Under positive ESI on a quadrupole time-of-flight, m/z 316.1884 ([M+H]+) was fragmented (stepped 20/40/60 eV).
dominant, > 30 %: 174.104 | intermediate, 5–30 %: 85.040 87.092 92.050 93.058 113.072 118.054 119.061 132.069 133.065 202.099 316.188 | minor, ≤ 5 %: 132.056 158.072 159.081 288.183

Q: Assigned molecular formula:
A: C15H21N7O
Q: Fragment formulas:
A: 119.061 C7H7N2+, 113.072 C5H9N2O+, 93.058 C6H7N+, 92.050 C6H6N+, 87.092 C4H11N2+, 85.040 C3H5N2O+
Q: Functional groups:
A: amide, primary amine, benzene ring, pyrrolidine
Q: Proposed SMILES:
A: CCC(Nc1nnnn1-c1ccccc1)C(=O)N1CCC(N)C1
